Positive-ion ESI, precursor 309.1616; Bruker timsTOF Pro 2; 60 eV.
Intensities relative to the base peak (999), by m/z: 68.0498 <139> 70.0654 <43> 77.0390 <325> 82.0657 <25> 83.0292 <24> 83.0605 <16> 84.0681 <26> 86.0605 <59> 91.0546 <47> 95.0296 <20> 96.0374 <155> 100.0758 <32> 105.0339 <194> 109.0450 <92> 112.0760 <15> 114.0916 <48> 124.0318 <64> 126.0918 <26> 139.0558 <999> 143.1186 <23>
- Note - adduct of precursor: [M+H]+
- Formula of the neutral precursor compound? C16H21FN2O3
- Suggested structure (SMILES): COc1ccc(CC(=O)N2CC3OCCN(C)C3C2)cc1F
